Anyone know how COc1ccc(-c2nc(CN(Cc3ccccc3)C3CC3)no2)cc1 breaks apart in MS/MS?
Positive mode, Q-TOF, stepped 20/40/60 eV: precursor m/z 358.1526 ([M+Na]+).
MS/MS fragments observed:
5–30 %: 160.109; 133.065; 161.094; 160.112
> 30 %: 91.054
